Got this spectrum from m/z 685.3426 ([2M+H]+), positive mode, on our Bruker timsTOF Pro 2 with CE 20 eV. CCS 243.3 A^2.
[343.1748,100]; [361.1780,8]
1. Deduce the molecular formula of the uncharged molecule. C16H21F3N4O
